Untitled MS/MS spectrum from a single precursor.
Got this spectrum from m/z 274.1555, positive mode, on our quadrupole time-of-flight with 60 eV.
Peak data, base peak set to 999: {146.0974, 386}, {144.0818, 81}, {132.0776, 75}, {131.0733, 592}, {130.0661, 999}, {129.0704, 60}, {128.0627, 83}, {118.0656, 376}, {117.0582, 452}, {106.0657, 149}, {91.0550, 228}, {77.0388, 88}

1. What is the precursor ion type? [M+H]+
2. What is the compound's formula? C15H19N3O2
3. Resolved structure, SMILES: CC1CN(CC(=O)N2CCNC(=O)C2)c2ccccc21
